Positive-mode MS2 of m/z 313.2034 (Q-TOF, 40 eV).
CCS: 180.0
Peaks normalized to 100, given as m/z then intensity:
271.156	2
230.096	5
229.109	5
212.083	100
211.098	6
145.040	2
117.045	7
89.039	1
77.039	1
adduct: [M+H]+
formula: C18H24N4O
smiles: CC(C)N(C(=O)c1nc(C2CC2)n(-c2ccccc2)n1)C(C)C
